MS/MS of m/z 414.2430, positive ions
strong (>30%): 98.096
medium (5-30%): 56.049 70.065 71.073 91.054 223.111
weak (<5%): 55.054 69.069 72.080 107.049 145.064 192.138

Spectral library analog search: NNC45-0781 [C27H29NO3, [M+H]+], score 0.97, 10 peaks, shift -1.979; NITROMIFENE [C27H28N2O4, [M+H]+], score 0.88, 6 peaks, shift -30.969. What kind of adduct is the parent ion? [M+H]+. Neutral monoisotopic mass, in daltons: 413.2355. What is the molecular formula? C28H31NO2. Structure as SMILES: Oc1ccc2c(c1)CCC(c1ccccc1)C2c1ccc(OCCN2CCCC2)cc1. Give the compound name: Lasofoxifene. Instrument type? Orbitrap ID-X. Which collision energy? NCE 45.
